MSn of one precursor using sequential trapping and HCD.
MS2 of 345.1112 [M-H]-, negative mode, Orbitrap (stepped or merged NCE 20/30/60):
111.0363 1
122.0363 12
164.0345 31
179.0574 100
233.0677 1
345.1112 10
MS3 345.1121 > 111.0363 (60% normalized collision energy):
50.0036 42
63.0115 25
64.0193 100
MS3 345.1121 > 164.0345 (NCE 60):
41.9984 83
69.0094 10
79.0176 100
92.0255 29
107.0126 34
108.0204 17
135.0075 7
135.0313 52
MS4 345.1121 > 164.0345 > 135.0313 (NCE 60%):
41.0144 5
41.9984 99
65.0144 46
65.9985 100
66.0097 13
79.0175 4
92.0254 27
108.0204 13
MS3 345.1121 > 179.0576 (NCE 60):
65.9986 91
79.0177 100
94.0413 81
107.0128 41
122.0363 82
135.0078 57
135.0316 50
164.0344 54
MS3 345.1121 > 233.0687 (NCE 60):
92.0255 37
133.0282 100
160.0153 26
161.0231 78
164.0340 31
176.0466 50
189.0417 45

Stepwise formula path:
C15H14FN6O3- -(C10H10N4O3)-> C5H4FN2-
C15H14FN6O3- -(C8H7FN2O)-> C7H7N4O2-
C15H14FN6O3- -(C5H5FN2)-> C10H9N4O3-
Q: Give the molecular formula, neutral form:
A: C15H15FN6O3
Q: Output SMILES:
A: Cn1c(=O)c2c(ncn2CCC(=O)Nc2ccncc2F)n(C)c1=O
